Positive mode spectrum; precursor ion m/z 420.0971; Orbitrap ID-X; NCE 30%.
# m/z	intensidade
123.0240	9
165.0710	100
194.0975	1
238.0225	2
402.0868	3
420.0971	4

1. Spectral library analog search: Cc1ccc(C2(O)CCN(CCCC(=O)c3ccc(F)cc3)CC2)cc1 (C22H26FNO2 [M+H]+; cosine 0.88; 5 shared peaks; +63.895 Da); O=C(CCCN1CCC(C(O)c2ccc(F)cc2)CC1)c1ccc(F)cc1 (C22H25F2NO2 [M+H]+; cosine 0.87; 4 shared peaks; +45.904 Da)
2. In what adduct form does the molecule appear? [M+H]+
3. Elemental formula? C21H23BrFNO2
4. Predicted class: Carbonyl compounds
5. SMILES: Brc1ccc(C2(O)CCN(CCCC(=O)c3ccc(F)cc3)CC2)cc1
6. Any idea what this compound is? bromperidol
